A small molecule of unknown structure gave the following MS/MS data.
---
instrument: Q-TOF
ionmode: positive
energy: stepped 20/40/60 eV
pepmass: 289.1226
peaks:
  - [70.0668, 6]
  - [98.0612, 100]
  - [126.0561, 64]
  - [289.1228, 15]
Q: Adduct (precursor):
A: [M+H]+
Q: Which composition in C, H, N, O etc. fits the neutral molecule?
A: C12H20N2O4S
Q: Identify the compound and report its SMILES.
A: O=C(CN1CCCC1=O)NCC1CCCCS1(=O)=O
